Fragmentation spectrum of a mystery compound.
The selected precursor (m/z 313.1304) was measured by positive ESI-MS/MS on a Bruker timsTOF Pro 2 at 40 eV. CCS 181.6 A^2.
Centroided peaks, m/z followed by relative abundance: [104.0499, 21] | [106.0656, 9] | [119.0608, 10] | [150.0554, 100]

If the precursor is [M+H]+, then M = 313.1304 - 1.0073 = 312.1231 Da.
My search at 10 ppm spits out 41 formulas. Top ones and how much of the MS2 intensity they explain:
C9H16N10OS +0.6 ppm, 100%
C13H17FN4O4 -0.8 ppm, 100%
C14H21N2O4P -2.5 ppm, 100%
C16H16N4O3 +2.8 ppm, 100%
C15H21ClN2O3 -3.0 ppm, 100%
Tied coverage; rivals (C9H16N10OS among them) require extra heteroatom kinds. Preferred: C16H16N4O3, +2.8 ppm, RDBE 11.
Diagnostic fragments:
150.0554 C8H8NO2+, loss of C8H9N3O
119.0608 C7H7N2+, loss of C9H10N2O3
106.0656 C7H8N+, loss of C9H9N3O3
104.0499 C7H6N+, loss of C9H11N3O3
Bond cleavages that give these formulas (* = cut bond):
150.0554 *C(Cc1ccncc1)C(=O)O
119.0608 *c1ccnc(C2CC2)n1
106.0656 *C(*)Cc1ccncc1
104.0499 *C(*)Cc1ccncc1
Assigned: 2-[(2-cyclopropylpyrimidin-4-yl)formamido]-3-(pyridin-4-yl)propanoic acid / C16H16N4O3 / O=C(NC(Cc1ccncc1)C(=O)O)c1ccnc(C2CC2)n1
